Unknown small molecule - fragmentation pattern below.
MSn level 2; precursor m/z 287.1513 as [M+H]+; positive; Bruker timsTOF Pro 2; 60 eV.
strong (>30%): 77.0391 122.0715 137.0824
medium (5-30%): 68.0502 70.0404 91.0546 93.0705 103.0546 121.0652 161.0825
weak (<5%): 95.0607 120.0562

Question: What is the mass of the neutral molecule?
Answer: 286.1430
Question: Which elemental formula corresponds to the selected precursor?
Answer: C15H19N4O2+
Question: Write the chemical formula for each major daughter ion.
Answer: 137.0824 C6H9N4+, 122.0715 C6H8N3+, 91.0546 C7H7+, 77.0391 C6H5+, 70.0404 C2H4N3+
Question: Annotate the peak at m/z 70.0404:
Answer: C2H4N3+
Question: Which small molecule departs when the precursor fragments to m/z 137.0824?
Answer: C9H10O2
Question: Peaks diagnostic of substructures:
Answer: 77.0391 = phenyl
Question: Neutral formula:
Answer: C15H18N4O2
Question: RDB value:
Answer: 9
Question: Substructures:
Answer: amide; benzene ring
Question: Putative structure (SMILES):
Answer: CC(Oc1ccccc1)C(=O)NC1CCCn2ncnc21
